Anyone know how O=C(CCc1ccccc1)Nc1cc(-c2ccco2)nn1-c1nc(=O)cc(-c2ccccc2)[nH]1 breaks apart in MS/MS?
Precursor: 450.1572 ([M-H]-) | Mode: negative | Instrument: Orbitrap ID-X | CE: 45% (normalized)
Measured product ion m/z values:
dominant (30-100%) | 187.0504 [C10H7N2O2-], 318.0985 [C17H12N5O2-]
intermediate (5-30%) | 186.0667 [C10H8N3O-], 263.0809
